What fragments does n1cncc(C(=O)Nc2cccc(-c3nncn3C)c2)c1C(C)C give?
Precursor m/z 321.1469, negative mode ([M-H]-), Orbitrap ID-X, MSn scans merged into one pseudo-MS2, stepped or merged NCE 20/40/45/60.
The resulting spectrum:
mz_values: [321.147,199.063,170.048,157.041,156.033,143.061,143.025,121.077,117.046,93.046,55.030,41.998]
intensity_values: [64,100,4,18,5,9,9,34,5,38,4,15]
